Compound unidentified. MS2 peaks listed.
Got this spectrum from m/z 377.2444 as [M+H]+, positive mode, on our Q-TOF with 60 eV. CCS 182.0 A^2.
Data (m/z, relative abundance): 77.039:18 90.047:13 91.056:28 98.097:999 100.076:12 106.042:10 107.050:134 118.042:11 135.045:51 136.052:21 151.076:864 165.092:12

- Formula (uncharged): C21H32N2O4
- Can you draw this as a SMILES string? COc1ccc(CCC(=O)N2CCC(CN3CCOCC3)CC2)cc1OC
- Compound: 3-(3,4-dimethoxyphenyl)-1-{4-[(morpholin-4-yl)methyl]piperidin-1-yl}propan-1-one
